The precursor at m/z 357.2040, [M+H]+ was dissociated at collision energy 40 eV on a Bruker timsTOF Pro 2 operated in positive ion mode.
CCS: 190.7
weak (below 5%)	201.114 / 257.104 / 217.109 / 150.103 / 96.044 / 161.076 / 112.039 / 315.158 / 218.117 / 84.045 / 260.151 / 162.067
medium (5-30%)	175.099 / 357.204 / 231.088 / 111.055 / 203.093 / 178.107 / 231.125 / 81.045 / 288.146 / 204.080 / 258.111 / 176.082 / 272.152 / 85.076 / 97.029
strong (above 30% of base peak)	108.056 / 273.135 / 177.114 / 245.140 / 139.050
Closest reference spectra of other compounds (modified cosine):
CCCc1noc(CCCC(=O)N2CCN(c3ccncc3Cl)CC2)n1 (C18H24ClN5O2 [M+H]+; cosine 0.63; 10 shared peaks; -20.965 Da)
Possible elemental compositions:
C18H24N6O2 (+1.8 ppm), C15H34ClN2O3P (-8.0 ppm), C18H26F6 (+8.0 ppm); 49 CHNOPSFCl formulas within 10 ppm
What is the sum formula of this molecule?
C18H24N6O2
Fragment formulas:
245.140 C13H17N4O+, 177.114 C9H13N4+, 175.099 C9H11N4+, 139.050 C6H7N2O2+, 108.056 C5H6N3+
Structural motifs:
amide, pyridine
Assigned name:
N-[3-(propan-2-yl)-[1,2,4]triazolo[4,3-a]pyridin-6-yl]-4-(3-propyl-1,2,4-oxadiazol-5-yl)butanamide
Proposed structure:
CCCc1noc(CCCC(=O)Nc2ccc3nnc(C(C)C)n3c2)n1
